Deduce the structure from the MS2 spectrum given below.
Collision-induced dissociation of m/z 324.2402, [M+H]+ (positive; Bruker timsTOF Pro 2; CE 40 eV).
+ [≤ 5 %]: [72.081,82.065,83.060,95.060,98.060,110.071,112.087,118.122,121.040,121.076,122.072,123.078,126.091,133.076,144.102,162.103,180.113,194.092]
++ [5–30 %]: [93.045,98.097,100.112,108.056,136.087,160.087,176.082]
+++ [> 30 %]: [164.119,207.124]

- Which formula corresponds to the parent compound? C16H29N5O2
- Can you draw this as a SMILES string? c1(N2CCCC(NC(=O)N(CC)CC(C)(C)O)C2)cnn(C)c1
